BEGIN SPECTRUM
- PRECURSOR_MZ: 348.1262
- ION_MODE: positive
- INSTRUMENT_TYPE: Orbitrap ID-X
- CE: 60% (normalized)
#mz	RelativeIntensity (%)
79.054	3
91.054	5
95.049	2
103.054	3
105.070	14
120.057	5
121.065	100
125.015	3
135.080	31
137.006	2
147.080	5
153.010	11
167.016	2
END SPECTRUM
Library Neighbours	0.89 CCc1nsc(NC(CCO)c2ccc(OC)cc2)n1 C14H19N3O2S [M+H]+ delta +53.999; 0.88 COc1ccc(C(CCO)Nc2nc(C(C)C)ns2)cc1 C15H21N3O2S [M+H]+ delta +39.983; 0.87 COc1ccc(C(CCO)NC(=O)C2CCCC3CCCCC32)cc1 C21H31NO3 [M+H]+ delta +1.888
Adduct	[M+H]+
Candidate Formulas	C10H17N7O7 (-0.1 ppm), C18H21NO4S (-0.6 ppm), C11H15F6N5O (+2.4 ppm), C11H18FN7O3S (+3.9 ppm); 37 CHNOPSFCl formulas within 5 ppm
Formula	C18H21NO4S
Diagnostic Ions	91.054 = benzyl/tropylium
Rdbe	9
Smiles	COc1ccc(C(CCO)NC(=O)c2cc3c(s2)CCOC3)cc1
